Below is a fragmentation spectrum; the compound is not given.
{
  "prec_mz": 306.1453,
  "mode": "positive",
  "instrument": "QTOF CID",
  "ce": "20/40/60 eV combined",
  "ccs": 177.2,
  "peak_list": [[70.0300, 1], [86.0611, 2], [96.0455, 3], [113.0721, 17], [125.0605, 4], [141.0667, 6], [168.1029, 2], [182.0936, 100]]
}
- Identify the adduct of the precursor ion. [M+H]+
- Monoisotopic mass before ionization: 305.1376
- Report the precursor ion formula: C15H20N3O4+
- If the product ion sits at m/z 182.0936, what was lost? C7H8O2
- Empirical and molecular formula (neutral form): C15H19N3O4
- Canonical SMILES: c1ccc(OCCNC(=O)Nc2c(C)noc2C)cc1OC
